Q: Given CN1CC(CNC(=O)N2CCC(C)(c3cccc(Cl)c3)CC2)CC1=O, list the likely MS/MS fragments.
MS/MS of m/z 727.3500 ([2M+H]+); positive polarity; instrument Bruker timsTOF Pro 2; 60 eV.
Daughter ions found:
151.0315:14 155.0819:7 193.0786:9 194.0743:8 210.1050:14 236.0841:100
Ion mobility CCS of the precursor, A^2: 257.8
